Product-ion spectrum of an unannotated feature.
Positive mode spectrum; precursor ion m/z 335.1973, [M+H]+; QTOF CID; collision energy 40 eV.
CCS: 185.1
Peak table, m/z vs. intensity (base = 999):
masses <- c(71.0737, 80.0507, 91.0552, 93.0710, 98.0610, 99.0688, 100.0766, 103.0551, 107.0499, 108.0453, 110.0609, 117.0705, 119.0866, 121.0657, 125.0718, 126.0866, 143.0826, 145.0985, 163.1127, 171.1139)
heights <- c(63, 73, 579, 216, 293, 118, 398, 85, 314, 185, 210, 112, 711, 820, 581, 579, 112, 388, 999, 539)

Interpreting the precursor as [M+H]+ gives M = 335.1973 - 1.0073, i.e. 334.1900 Da.
Formula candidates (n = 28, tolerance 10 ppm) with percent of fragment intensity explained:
C11H26N8O2S +0.2 ppm, 89%
C18H26N2O4 +2.3 ppm, 92%
C12H27N6O3P +5.4 ppm, 89%
C11H23FN8O3 +6.9 ppm, 89%
C13H24F2N6O2 -8.5 ppm, 89%
Assigned: C18H26N2O4; ppm error +2.3; rings + double bonds 7.
Explaining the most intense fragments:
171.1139 C8H15N2O2+, loss of C10H12O2
163.1127 C11H15O+, loss of C7H12N2O3
125.0718 C6H9N2O+, loss of C12H18O3
121.0657 C8H9O+, loss of C10H18N2O3
119.0866 C9H11+, loss of C9H16N2O4
100.0766 C5H10NO+, loss of C13H17NO3
91.0552 C7H7+, loss of C11H20N2O4; benzyl/tropylium
Bond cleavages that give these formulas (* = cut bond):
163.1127 *C(C)Oc1cccc(C(C)C)c1
125.0718 *N1CCC(*)(C(N)=O)CC1
119.0866 *c1cccc(C(C)C)c1
100.0766 *N1CCC(*)(O)CC1
Assigned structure CC(Oc1cccc(C(C)C)c1)C(=O)N1CCC(O)(C(N)=O)CC1; molecular formula C18H26N2O4.
Note: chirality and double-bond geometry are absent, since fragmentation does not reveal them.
